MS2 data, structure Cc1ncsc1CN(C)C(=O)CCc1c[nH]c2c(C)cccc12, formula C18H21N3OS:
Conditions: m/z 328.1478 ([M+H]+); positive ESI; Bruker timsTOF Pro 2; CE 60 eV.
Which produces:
Tall [>30%]: m/z 144.0814
Medium [5-30%]: m/z 85.0116, 112.0225, 115.0548, 142.0661, 143.0740
Short [<5%]: m/z 91.0552, 100.0225, 128.0500, 129.0577, 156.0812, 157.0894, 158.0968, 194.0971, 195.1040, 239.0644
Collision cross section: 166.0
